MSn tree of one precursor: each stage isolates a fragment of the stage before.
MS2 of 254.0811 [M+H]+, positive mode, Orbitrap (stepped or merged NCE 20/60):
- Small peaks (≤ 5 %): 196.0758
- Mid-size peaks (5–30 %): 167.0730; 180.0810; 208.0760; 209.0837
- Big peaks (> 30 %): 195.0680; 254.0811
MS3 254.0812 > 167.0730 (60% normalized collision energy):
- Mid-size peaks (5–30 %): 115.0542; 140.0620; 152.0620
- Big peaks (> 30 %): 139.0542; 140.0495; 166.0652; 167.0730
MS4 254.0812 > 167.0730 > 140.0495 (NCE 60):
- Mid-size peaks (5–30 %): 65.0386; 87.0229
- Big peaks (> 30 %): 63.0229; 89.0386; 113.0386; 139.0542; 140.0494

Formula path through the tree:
C15H12NO3+ -(C3H3O3)-> C12H9N+ -(C2H3)-> C10H6N+
Q: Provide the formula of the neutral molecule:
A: C15H11NO3
Q: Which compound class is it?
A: Quinolines and derivatives / Benzoquinolines
Q: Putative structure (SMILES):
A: O=C(O)Cn1c2ccccc2c(=O)c2ccccc21
Q: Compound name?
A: Cridanimod
